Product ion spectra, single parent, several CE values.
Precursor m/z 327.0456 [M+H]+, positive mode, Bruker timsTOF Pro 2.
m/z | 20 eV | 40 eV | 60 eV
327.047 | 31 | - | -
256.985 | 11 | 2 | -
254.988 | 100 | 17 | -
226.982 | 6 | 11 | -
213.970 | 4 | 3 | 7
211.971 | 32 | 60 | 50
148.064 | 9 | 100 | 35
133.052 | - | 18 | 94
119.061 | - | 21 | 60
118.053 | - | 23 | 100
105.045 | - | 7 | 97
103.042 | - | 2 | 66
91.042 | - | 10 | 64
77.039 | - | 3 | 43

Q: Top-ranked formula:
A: C12H15BrN4O2
Q: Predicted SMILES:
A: CCC(O)Cn1nnc(-c2cc(OC)ccc2Br)n1
Q: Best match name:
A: 1-[5-(2-bromo-5-methoxyphenyl)-2H-1,2,3,4-tetrazol-2-yl]butan-2-ol
